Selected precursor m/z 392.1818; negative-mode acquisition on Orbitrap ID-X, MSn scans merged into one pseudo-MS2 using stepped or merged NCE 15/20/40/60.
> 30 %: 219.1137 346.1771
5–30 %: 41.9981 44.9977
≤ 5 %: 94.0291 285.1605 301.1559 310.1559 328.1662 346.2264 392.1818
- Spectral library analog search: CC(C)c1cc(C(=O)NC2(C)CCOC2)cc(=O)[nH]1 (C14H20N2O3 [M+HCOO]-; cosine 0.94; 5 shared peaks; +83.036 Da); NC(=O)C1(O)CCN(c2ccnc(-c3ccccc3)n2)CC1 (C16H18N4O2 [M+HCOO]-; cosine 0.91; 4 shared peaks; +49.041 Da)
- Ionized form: [M+HCOO]-
- Molecular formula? C18H25N3O4
- Determine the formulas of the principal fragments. 346.1771 C18H24N3O4-; 219.1137 C12H15N2O2-; 41.9981 CNO-
- What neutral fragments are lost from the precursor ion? CH2O2 (formic acid from the adduct) to 346.1771
- Compute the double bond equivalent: 8
- SMILES: NC(=O)C1(O)CCN(C(=O)c2ccnc(OC3CCCCC3)c2)CC1
